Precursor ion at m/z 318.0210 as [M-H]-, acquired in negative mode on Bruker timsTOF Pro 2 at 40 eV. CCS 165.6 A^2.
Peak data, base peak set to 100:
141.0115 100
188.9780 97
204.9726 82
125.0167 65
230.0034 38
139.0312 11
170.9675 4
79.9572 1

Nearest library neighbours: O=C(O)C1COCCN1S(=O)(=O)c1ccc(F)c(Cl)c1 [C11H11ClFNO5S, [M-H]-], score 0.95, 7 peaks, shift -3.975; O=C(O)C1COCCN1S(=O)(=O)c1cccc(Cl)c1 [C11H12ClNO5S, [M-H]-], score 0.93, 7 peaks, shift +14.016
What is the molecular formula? C12H14ClNO5S
Double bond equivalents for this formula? 6
Enter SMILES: Cc1ccc(Cl)cc1S(=O)(=O)N1CCOCC1C(=O)O
